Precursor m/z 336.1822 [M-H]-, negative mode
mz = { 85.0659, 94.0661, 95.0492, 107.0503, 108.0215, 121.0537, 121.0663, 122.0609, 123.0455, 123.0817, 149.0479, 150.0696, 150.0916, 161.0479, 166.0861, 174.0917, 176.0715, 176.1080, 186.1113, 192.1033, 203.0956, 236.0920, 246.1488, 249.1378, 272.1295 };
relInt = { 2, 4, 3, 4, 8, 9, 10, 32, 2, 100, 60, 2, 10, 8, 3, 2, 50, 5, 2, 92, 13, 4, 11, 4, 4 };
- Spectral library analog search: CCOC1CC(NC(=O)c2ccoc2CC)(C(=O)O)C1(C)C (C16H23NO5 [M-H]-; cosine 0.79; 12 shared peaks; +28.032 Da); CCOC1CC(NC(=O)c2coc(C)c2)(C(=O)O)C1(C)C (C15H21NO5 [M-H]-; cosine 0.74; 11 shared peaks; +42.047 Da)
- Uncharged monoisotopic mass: 337.1889
- Provide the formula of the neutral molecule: C18H27NO5
- Exercise: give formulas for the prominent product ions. 192.1033 C11H14NO2-; 149.0479 C8H7NO2-; 123.0817 C8H11O-
- Annotation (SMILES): CCOC1CC(NC(=O)c2cc(C(C)C)oc2C)(C(=O)O)C1(C)C
- Instrument: Bruker timsTOF Pro 2
- Collision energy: 40 eV
- CCS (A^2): 193.9
